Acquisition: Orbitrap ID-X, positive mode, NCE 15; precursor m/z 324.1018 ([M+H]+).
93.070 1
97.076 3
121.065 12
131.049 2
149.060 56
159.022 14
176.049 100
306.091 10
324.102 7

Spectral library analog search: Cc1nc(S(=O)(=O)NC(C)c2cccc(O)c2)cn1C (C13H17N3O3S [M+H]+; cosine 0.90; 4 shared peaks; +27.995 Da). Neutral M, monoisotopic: 323.0940. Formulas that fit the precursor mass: C14H23ClFNS2 (+0.2 ppm), C10H20ClF2NO6 (-0.6 ppm), C14H17N3O4S (+1.7 ppm), C9H15ClF5N5 (+2.8 ppm); 34 CHNOPSFCl formulas within 5 ppm. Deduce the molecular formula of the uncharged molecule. C14H17N3O4S. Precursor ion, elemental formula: C14H18N3O4S+. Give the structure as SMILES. Cc1cnn(C)c1S(=O)(=O)NCc1ccccc1CC(=O)O.
